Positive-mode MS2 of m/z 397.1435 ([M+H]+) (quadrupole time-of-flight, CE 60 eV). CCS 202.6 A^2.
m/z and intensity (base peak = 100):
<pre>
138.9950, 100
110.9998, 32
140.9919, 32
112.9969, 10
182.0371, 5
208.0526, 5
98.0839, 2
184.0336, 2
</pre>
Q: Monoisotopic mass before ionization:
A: 396.1353
Q: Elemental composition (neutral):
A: C21H21ClN4O2
Q: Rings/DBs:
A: 13
Q: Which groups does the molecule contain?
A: amide; tertiary amine; benzene ring; piperazine; aryl chloride
Q: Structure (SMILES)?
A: Cc1ccccc1-c1nnc(CN2CCN(C(=O)c3cccc(Cl)c3)CC2)o1
